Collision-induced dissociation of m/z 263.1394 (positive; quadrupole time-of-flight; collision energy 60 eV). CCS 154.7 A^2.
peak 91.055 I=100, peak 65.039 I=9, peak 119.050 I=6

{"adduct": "[M+H]+", "neutral_mass": "262.1317", "candidate_formulas": "C14H18N2O3 (+1.5 ppm), C12H20F2N2S (+2.3 ppm), C8H19N6O2P (+5.4 ppm), C12H15FN6 (-8.0 ppm), C14H18F4 (-8.9 ppm); 13 CHNOPSFCl formulas within 10 ppm", "formula": "C14H18N2O3", "fragments": "119.050 C8H7O+; 91.055 C7H7+", "smiles": "CNC(=O)C1CN(C(=O)c2ccccc2C)CCO1"}
